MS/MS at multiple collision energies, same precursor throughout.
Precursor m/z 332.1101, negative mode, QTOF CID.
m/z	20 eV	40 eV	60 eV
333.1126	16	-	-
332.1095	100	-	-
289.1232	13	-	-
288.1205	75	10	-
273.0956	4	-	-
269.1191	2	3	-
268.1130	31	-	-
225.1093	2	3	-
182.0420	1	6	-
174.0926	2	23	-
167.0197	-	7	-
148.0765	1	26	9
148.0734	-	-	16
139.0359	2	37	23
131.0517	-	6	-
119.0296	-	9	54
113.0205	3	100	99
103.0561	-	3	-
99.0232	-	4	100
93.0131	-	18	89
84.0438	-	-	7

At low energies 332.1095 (C18H16F2NO3-) dominates the spectrum; 99.0232 (C8H3-) does so at high energies.
- Which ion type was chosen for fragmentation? [M-H]-
- Main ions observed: 288.1205 C17H16F2NO-; 268.1130 C17H15FNO-; 174.0926 C11H12NO-; 148.0765 C9H10NO-; 139.0359 C8H5F2-; 119.0296 C8H4F-; 113.0205 C6H3F2-; 99.0232 C8H3-
- Anyone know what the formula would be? C18H17F2NO3
- Structure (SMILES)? CC(NC(=O)CCc1ccc(C(=O)O)cc1)c1ccc(F)c(F)c1
